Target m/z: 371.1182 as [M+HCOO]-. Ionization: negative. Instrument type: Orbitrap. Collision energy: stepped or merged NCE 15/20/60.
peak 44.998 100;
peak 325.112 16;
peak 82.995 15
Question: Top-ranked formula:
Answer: C17H18N4OS
Question: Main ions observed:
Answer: 325.112 C17H17N4OS-; 82.995 C4H3S-
Question: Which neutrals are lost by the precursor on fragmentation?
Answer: CH2O2 (formic acid from the adduct) to 325.112
Question: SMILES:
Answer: N#Cc1cccnc1N1CCC(CNC(=O)c2cccs2)CC1
